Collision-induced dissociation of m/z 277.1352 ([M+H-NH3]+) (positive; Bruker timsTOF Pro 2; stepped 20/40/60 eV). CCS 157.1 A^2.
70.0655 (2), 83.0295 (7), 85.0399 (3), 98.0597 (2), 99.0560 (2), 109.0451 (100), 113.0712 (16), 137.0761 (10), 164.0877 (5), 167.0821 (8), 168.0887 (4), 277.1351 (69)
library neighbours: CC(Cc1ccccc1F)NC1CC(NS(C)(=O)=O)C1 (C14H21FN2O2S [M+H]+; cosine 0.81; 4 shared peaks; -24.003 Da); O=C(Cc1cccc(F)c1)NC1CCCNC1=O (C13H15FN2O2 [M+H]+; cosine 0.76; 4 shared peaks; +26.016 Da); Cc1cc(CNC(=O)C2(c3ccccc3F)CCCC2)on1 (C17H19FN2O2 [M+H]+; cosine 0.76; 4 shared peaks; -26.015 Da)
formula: C15H20FN3O2
smiles: CC(Cc1cccc(F)c1)C(=O)NC1CCN(C(N)=O)C1
